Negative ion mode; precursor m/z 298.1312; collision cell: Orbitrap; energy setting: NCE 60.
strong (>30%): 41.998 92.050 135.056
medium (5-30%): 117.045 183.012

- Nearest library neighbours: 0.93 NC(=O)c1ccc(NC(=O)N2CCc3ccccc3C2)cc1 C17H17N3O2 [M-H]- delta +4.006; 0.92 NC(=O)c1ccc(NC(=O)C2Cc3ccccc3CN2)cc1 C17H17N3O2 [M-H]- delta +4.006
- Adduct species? [M-H]-
- Possible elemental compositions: C15H17N5O2 (+0.8 ppm), C15H25NOS2 (+2.4 ppm), C12H18FN5O3 (-3.0 ppm), C13H22N3O3P (-4.7 ppm); 11 CHNOPSFCl formulas within 5 ppm
- Elemental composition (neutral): C15H17N5O2
- Output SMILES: Cn1nnc2c1CC(C(=O)Nc1ccc(C(N)=O)cc1)CC2
